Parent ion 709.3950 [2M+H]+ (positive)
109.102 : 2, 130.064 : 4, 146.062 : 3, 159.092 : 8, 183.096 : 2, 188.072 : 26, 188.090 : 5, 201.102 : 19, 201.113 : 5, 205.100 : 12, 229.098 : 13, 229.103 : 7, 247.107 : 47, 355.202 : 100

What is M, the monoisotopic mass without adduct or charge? 354.1943
Provide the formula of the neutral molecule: C21H26N2O3
Major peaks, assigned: 355.202 C21H27N2O3+; 247.107 C13H15N2O3+; 188.072 C11H10NO2+
Assigned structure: c1cccc2[nH]cc(CC(NC(C)=O)C(=O)OCC3CC4CCC3C4)c12
Instrument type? Bruker timsTOF Pro 2
Energy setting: stepped 20/40/60 eV
CCS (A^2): 280.0
